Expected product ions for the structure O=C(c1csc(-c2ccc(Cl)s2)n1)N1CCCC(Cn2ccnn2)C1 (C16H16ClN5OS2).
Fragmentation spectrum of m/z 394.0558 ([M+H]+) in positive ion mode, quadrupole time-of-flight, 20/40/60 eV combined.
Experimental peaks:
<pre>
155.9677|62
199.9397|15 = C7H3ClNS2+
227.9347|100 = C8H3ClNOS2+
245.9452|8
270.9766|5 = C10H8ClN2OS2+
325.0238|31 = C14H14ClN2OS2+
366.0499|14
394.0559|30 = C16H17ClN5OS2+
</pre>
